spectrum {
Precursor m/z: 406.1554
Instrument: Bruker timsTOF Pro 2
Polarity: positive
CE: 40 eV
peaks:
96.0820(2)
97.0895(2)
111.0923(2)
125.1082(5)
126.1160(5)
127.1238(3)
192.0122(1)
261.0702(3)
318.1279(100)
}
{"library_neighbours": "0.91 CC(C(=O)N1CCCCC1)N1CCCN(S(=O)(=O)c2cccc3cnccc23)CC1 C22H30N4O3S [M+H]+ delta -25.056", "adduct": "[M+H]+", "formula": "C18H23N5O4S", "precursor_ion": "C18H24N5O4S+", "groups": "amide; imide; tertiary amine; sulfonamide; urea; benzene ring; pyridine", "smiles": "CC(C(=O)NC(N)=O)N1CCCN(S(=O)(=O)c2cccc3cnccc23)CC1", "name": "{2-[4-(isoquinoline-5-sulfonyl)-1,4-diazepan-1-yl]propanoyl}urea"}
